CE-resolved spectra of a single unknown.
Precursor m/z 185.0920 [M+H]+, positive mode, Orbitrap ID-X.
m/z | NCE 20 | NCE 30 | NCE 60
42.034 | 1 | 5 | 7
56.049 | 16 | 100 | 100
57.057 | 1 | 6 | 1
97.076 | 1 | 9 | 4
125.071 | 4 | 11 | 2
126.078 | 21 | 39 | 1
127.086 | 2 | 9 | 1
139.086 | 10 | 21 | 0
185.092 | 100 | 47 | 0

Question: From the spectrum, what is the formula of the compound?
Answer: C8H12N2O3
Question: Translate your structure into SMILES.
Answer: Cc1nn(C)c(C)c1OCC(=O)O
